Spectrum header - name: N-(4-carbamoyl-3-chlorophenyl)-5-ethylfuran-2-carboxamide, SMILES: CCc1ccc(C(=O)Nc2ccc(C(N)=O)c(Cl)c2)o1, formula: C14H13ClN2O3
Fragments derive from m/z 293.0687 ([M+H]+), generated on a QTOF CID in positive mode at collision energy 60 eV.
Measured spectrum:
weak, 0-5% | 154.9910 123.9945 [C6H3ClN+]
medium, 5-30% | 108.0210 67.0548 [C5H7+] 65.0388 [C5H5+] 80.0256 98.9999
strong, 30-100% | 123.0448 [C7H7O2+]
